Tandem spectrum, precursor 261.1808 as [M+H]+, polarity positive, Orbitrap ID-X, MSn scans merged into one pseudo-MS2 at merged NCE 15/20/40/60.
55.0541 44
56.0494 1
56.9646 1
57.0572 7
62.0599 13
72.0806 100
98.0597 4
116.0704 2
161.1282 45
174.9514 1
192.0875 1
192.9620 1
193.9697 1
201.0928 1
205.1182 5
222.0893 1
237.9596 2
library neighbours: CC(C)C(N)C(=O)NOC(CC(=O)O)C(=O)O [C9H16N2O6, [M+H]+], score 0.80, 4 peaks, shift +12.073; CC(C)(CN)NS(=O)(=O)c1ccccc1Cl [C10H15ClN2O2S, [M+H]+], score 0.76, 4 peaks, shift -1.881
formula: C12H24N2O4
fragments: 161.1282 C7H17N2O2+, 72.0806 C4H10N+, 62.0599 C2H8NO+, 57.0572 C3H7N+, 55.0541 C4H7+
diagnostic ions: 72.0806 = valine immonium
groups: amide; carbamate
smiles: CON(C)C(=O)C(NC(=O)OC(C)(C)C)C(C)C
